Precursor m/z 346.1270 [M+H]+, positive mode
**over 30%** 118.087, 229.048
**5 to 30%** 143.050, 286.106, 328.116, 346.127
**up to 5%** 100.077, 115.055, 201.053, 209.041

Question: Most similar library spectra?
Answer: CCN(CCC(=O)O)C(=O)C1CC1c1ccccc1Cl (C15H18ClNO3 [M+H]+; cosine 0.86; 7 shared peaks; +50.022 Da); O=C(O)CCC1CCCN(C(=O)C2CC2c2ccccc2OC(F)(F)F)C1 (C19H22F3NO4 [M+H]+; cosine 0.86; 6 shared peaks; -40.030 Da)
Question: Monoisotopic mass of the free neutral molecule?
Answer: 345.1188
Question: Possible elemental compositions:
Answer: C16H18F3NO4 (+2.7 ppm), C13H23Cl2F2N3O (+3.2 ppm), C10H21ClFN5O5 (-5.2 ppm); 69 CHNOPSFCl formulas within 10 ppm
Question: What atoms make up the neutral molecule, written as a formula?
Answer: C16H18F3NO4
Question: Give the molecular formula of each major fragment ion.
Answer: 328.116 C16H17F3NO3+, 286.106 C14H15F3NO2+, 229.048 C11H8F3O2+, 118.087 C5H12NO2+
Question: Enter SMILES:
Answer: CCN(CCC(=O)O)C(=O)C1CC1c1ccccc1OC(F)(F)F
Question: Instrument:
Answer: Bruker timsTOF Pro 2
Question: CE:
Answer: 20 eV
Question: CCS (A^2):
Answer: 169.7
